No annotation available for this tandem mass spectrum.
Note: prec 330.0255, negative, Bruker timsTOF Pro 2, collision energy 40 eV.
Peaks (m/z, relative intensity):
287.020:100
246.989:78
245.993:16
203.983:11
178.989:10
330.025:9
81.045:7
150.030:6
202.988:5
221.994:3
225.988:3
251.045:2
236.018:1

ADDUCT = [M-H]-
FORMULA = C13H9ClF3N3O2
SMILES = Cc1cc(NC(=O)c2cc(Cl)cc(C(F)(F)F)c2)nc(=O)[nH]1
